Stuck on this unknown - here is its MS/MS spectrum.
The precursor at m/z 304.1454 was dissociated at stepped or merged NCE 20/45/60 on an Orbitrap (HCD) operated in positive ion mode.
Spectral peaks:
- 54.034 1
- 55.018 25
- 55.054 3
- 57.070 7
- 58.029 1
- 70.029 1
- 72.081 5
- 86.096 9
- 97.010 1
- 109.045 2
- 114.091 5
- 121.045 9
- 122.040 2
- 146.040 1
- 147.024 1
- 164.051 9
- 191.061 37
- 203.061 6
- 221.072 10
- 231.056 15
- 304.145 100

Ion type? [M+H]+. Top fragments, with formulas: 231.056 C12H8FN2O2+, 191.061 C10H8FN2O+, 55.018 C3H3O+. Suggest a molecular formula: C16H18FN3O2. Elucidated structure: CC(C)CNC(=O)Cn1cnc(-c2ccc(F)cc2)cc1=O.
